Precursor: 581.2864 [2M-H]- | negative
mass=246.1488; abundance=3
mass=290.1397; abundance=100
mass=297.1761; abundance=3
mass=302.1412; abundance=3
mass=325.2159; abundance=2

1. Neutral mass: 291.1471
2. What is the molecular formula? C16H21NO4
3. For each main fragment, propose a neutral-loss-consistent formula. 290.1397 C16H20NO4-, 246.1488 C15H20NO2-
4. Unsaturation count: 7
5. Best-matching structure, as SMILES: C(=O)(Nc1ccc(C(=O)O)c(C)c1)C1C(C)OC(C)C1C
6. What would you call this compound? 2-methyl-4-(2,4,5-trimethyloxolane-3-amido)benzoic acid
7. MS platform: Bruker timsTOF Pro 2
8. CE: 20 eV
9. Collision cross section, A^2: 262.3
